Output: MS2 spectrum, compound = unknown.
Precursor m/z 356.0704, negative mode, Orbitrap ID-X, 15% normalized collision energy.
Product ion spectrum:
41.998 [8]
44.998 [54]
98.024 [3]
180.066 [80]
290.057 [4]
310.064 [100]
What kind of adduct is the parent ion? [M+HCOO]-. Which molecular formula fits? C15H15ClFNO3. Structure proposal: c1ccc(F)c(C(=O)NCC(C)(O)Cc2ccco2)c1Cl.
